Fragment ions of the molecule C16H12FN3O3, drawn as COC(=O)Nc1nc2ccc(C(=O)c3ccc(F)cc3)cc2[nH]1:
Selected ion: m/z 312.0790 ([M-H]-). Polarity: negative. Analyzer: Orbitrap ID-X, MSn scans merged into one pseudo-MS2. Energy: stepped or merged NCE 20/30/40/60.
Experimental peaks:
major	157.0276, 280.0518
moderate	129.0329, 312.0781
minor	41.9982
